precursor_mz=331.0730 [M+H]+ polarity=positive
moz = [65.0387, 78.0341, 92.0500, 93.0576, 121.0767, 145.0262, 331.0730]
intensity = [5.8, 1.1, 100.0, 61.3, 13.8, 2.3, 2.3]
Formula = C14H13F3N2O2S
Smiles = CN(Cc1ccccn1)S(=O)(=O)c1ccc(C(F)(F)F)cc1
Instrument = Bruker timsTOF Pro 2
Collision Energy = 40 eV
Ccs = 170.6
